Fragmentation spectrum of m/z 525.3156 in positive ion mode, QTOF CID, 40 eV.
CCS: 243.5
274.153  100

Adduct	[2M+Na]+
Formula	C13H21N3O2
Fragments	274.153 C13H21N3NaO2+
Rdbe	5
